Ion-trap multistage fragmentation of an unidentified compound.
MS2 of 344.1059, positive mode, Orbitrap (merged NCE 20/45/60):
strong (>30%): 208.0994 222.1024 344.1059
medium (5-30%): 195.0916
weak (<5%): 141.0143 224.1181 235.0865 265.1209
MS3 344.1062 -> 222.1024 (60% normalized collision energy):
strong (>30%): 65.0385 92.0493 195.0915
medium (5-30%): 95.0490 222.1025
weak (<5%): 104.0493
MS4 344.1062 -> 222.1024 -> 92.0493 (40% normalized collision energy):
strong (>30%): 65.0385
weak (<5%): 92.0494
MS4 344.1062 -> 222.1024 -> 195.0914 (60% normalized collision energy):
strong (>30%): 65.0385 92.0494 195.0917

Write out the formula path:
C17H18N3O3S+ -(C3H6O3S)-> C14H12N3+ -(CHN)-> C13H11N2+
1. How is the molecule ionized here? [M+H]+
2. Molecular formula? C17H17N3O3S
3. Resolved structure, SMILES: CS(=O)(=O)CC(=O)NCc1ccc(-n2cnc3ccccc32)cc1
